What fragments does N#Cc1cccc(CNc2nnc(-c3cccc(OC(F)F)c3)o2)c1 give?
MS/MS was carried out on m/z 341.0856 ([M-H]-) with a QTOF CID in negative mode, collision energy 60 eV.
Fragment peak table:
mz,intensity,formula
102.035,100,C7H4N-
118.030,16,
127.029,5,C8H3N2-
156.054,18,
156.059,7,
156.068,4,
